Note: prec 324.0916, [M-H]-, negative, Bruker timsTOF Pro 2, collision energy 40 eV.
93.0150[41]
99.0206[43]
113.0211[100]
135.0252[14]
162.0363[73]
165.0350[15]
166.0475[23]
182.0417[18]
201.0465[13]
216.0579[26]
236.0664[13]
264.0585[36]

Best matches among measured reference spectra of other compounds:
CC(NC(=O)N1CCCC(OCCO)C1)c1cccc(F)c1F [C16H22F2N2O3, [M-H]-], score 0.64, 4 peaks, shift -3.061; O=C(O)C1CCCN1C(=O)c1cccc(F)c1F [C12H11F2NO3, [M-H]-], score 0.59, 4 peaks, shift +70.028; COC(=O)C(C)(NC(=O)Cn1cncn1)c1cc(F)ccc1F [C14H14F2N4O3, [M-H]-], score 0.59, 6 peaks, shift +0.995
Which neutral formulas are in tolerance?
C13H13F2N5O3 (+0.7 ppm), C9H18F3NO8 (+1.3 ppm), C17H16N3O2P (+2.7 ppm), C13H18F3NO3S (+9.0 ppm); 58 CHNOPSFCl formulas within 10 ppm
Which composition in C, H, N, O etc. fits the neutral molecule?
C13H13F2N5O3
Which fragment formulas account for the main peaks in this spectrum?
162.0363 C9H5FNO-, 113.0211 C6H3F2-, 93.0150 C6H2F-
What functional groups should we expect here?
ester; amide; methoxy; benzene ring; aryl fluoride
Putative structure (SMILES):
O=C(Cn1cnnn1)NC(C)(C(=O)OC)c1cc(F)ccc1F
